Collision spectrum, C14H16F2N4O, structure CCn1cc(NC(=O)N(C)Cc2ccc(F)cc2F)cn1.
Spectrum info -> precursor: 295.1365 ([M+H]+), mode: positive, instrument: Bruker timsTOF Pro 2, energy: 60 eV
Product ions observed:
Dominant, over 30% at m/z 127.036 [C7H5F2+] / 110.036 [C4H4N3O+].
Intermediate, 5 to 30% at m/z 138.067 [C6H8N3O+] / 107.030 / 101.021 / 82.041.
Minor, up to 5% at m/z 95.062.
